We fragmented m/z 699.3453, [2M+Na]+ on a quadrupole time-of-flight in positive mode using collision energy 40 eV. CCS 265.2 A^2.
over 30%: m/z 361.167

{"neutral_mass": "338.1776", "formula": "C16H26N4O2S"}
